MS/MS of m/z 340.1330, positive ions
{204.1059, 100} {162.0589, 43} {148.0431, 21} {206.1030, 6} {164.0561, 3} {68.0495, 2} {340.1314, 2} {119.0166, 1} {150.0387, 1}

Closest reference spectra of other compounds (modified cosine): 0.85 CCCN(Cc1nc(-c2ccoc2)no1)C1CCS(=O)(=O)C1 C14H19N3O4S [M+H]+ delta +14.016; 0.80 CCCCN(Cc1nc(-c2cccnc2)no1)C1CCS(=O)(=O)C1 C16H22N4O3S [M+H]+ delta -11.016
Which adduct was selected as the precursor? [M+H]+
Enter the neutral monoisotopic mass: 339.1253
Formula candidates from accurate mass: C15H21N3O4S (+1.3 ppm), C15H19ClFN5O (-1.5 ppm), C8H18F5N7S (-2.2 ppm), C16H17N7S (-2.6 ppm); 58 CHNOPSFCl formulas within 10 ppm
What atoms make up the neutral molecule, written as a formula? C15H21N3O4S
Elemental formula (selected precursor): C15H22N3O4S+
Give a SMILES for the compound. C1C(N(CCCC)Cc2nc(-c3ccoc3)no2)CCS1(=O)=O
Instrument: Bruker timsTOF Pro 2
CE: stepped 20/40/60 eV
Collision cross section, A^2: 179.8
